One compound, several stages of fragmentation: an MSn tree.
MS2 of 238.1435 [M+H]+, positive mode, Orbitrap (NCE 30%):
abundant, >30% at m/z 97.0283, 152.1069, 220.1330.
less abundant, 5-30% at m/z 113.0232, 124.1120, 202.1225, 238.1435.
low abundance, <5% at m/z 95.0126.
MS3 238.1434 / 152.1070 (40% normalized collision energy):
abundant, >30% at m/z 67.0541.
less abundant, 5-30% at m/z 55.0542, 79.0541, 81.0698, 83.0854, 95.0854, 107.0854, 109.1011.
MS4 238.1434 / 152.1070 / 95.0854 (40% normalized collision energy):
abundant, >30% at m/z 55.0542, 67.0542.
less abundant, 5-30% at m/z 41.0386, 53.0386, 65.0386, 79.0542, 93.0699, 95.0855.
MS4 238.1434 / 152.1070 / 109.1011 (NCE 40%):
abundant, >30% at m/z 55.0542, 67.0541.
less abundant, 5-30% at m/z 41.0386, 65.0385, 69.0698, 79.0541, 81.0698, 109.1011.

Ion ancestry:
C13H20NO3+, minus C4H6O2 gives C9H14NO+, minus C2H3NO gives C7H11+
C13H20NO3+, minus C4H6O2 gives C9H14NO+, minus CHNO gives C8H13+
Q: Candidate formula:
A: C13H19NO3
Q: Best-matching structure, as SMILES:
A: O=C(O)C1(C(=O)N2CC3CCCCC3C2)CC1
